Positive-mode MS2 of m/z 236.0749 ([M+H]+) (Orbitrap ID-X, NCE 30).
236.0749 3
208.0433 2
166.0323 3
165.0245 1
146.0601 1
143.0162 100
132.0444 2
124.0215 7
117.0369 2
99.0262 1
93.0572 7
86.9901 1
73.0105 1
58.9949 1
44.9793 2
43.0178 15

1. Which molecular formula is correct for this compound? C12H13NO2S
2. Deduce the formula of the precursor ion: C12H14NO2S+
3. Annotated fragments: 143.0162 C6H7O2S+, 124.0215 C6H6NS+, 93.0572 C6H7N+, 43.0178 C2H3O+
4. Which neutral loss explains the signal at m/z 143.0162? C6H7N
5. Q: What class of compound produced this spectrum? Benzenoids > Benzene and substituted derivatives > Anilides
6. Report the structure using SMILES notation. CC1=C(C(=O)Nc2ccccc2)SCCO1
7. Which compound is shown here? Carboxin
